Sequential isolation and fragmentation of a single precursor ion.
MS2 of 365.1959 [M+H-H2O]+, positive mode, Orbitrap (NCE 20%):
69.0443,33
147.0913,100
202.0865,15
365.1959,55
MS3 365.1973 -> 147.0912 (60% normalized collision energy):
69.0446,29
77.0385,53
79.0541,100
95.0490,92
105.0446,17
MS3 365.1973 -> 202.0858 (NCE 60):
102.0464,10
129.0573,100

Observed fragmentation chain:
C21H25N4O2+ -(C12H14N2O2)-> C9H11N2+
C21H25N4O2+ -(C9H13N3)-> C12H12NO2+
Q: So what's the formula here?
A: C21H26N4O3
Q: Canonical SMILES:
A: c1cc(C(=O)NC2CC(Cn3cccn3)CC2O)c2ccn(CCOC)c2c1
